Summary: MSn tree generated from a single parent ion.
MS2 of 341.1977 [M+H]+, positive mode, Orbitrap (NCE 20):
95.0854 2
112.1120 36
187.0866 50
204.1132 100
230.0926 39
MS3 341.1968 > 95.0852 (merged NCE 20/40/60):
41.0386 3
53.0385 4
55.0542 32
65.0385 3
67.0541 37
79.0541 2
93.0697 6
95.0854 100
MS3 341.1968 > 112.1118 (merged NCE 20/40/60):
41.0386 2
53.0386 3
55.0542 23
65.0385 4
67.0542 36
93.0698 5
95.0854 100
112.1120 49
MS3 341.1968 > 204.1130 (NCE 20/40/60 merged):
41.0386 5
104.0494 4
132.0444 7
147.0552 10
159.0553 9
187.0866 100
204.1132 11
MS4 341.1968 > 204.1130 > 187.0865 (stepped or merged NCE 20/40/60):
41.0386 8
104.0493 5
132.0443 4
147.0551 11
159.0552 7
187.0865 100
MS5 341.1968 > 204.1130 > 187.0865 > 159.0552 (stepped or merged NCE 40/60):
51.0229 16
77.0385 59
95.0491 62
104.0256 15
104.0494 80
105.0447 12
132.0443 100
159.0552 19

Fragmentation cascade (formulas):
C19H25N4O2+ -(C12H14N4O2)-> C7H11+
C19H25N4O2+ -(C12H11N3O2)-> C7H14N+
C19H25N4O2+ -(C8H11NO)-> C11H14N3O+ -(H3N)-> C11H11N2O+ -(C2H4)-> C9H7N2O+
Question: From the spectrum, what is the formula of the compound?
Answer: C19H24N4O2
Question: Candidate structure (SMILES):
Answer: C12CCC(C1)CC2NC(=O)NC(C)Cn1ncc2ccccc2c1=O
